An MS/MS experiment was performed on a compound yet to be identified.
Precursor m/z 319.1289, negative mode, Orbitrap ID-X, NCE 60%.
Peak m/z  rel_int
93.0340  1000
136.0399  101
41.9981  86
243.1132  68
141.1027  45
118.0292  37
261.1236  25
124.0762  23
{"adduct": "[M-H]-", "fragments": "243.1132 C14H15N2O2-; 141.1027 C7H13N2O-; 136.0399 C7H6NO2-; 93.0340 C6H5O-; 41.9981 CNO-", "formula": "C16H20N2O5", "groups": "carboxylic acid, amide, benzene ring", "smiles": "O(CC(=O)O)c1ccc(C(=O)NC2CCCC(C(N)=O)C2)cc1"}
